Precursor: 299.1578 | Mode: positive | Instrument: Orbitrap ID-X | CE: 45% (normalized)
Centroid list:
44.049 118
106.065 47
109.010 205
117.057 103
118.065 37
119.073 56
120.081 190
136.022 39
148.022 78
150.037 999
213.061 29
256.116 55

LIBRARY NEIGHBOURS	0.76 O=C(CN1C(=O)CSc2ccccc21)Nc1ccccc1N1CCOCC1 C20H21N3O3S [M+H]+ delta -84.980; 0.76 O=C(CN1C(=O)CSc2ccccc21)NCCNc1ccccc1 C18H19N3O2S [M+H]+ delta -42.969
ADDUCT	[M+H]+
CANDIDATE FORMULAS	C18H22N2S (+0.5 ppm), C17H24ClFO (+1.9 ppm), C8H20F2N8S (+1.9 ppm), C16H24FO2P (+2.4 ppm), C15H20F2N2O2 (+4.2 ppm); 12 CHNOPSFCl formulas within 5 ppm
FORMULA	C18H22N2S
CLASS	Diazinanes / Piperazines
SMILES	Cc1ccc(Sc2ccccc2N2CCNCC2)c(C)c1
NAME	Vortioxetine
